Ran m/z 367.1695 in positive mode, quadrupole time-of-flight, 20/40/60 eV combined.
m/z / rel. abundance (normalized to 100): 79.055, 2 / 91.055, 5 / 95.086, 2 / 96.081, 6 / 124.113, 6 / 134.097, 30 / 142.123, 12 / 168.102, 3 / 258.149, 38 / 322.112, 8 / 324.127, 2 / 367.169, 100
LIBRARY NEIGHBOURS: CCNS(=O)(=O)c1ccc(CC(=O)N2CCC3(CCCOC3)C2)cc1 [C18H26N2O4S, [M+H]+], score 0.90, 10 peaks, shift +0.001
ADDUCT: [M+H]+
FORMULA: C18H26N2O4S
FRAGMENTS: 322.112 C16H20NO4S+; 258.149 C16H20NO2+; 142.123 C8H16NO+; 134.097 C9H12N+; 124.113 C8H14N+
GROUPS: amide, sulfonamide, benzene ring, pyrrolidine
SMILES: CN(C)S(=O)(=O)c1ccc(CC(=O)N2CCC3(CCCOC3)C2)cc1
